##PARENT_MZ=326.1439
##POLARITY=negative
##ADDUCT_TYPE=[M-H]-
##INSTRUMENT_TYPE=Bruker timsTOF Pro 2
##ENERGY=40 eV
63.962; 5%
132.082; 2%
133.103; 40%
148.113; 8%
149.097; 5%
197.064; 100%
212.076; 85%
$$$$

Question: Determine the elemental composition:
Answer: C16H25NO4S
Question: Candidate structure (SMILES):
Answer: CC(C)CC(NS(=O)(=O)c1ccc(C(C)(C)C)cc1)C(=O)O
Question: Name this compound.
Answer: 2-(4-tert-butylbenzenesulfonamido)-4-methylpentanoic acid
